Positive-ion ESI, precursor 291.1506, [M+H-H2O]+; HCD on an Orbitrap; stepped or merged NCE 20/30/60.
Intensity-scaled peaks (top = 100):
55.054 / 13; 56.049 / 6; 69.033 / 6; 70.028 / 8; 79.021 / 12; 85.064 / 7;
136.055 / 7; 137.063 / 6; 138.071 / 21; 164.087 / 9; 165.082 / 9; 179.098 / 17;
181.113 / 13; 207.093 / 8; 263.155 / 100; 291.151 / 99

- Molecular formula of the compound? C16H21FN2O3
- Inferred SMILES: CC(CC(=O)O)CC(=O)N1CCN(c2ccc(F)cc2)CC1
